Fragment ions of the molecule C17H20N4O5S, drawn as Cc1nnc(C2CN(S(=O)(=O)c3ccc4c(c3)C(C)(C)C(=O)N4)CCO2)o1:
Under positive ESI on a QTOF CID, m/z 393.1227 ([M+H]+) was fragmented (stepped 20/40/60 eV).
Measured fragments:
strong (>30%): 393.123 224.039 176.072 160.077
medium (5-30%): 188.082 168.078 148.076 145.053 132.081 117.058
weak (<5%): 232.039 226.036 170.092 131.074 111.056 105.070
